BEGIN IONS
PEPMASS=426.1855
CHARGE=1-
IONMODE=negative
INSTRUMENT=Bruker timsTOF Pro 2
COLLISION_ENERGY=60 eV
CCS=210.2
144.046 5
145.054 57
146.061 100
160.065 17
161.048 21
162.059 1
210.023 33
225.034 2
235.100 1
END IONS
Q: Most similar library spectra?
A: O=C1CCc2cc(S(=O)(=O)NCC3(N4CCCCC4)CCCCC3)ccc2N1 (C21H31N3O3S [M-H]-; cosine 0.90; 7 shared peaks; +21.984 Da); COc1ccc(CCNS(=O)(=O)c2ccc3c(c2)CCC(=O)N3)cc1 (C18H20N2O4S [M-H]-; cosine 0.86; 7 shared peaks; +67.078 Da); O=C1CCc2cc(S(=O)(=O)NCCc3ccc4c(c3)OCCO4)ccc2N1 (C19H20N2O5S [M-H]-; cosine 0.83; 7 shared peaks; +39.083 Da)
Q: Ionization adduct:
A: [M-H]-
Q: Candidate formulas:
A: C23H29N3O3S (-0.4 ppm), C20H33ClF3NOS (+1.0 ppm), C18H36Cl2N3O2P (+1.3 ppm), C16H30FN3O9 (-9.0 ppm); 124 CHNOPSFCl formulas within 10 ppm
Q: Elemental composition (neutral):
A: C23H29N3O3S
Q: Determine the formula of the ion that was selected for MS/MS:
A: C23H28N3O3S-
Q: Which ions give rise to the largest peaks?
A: 210.023 C9H8NO3S-; 146.061 C9H8NO-; 145.054 C9H7NO-
Q: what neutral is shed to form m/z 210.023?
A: C14H20N2
Q: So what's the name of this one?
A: N-[2-(4-methylpiperidin-1-yl)-2-phenylethyl]-2-oxo-1,2,3,4-tetrahydroquinoline-6-sulfonamide
Q: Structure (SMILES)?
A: CC1CCN(C(CNS(=O)(=O)c2ccc3c(c2)CCC(=O)N3)c2ccccc2)CC1
